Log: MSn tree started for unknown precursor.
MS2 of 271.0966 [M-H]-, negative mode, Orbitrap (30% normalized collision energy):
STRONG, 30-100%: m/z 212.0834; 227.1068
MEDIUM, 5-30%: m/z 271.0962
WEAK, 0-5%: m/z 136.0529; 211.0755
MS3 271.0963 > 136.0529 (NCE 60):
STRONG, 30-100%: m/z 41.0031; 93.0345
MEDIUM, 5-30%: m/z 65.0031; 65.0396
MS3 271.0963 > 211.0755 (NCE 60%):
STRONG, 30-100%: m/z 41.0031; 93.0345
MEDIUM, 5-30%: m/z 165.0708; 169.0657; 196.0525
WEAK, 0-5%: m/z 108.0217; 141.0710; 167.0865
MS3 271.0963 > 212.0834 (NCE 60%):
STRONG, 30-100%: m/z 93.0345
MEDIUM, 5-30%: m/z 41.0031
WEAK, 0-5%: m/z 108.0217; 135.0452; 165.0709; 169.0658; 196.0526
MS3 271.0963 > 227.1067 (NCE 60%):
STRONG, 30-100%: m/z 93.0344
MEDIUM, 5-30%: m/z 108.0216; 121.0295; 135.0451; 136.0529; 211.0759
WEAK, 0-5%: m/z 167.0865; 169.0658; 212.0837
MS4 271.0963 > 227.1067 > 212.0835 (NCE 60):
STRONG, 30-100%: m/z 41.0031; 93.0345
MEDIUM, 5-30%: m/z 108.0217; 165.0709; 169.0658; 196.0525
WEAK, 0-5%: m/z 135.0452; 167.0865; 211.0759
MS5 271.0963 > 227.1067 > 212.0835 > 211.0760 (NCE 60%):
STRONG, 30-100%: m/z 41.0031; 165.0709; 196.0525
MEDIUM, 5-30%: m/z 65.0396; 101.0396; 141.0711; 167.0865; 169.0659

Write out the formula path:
C16H15O4- -(C8H7O2)-> C8H8O2-
C16H15O4- -(C2H4O2)-> C14H11O2-
C16H15O4- -(C2H3O2)-> C14H12O2-
C16H15O4- -(CO2)-> C15H15O2- -(CH3)-> C14H12O2- -(H)-> C14H11O2-
Q: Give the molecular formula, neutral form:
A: C16H16O4
Q: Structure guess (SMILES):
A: COc1cc(O)c(C(=O)O)c(CCc2ccccc2)c1
